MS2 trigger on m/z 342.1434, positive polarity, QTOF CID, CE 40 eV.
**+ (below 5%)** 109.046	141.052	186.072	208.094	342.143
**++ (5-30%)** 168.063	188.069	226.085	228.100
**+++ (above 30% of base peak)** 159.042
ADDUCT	[M+H]+
NEUTRAL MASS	341.1351
PRECURSOR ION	C16H19F3N3O2+
FRAGMENTS	228.100 C12H13F3N+, 226.085 C12H11F3N+, 188.069 C9H9F3N+, 159.042 C8H6F3+
FORMULA	C16H18F3N3O2
RDBE	8
GROUPS	alcohol; tertiary amine; benzene ring; pyrrolidine; pyrazole; trifluoromethyl
NAME	(3R,4R)-4-[(1-methyl-1H-pyrazol-4-yl)oxy]-1-{[2-(trifluoromethyl)phenyl]methyl}pyrrolidin-3-ol
SMILES	Cn1cc(OC2CN(Cc3ccccc3C(F)(F)F)CC2O)cn1
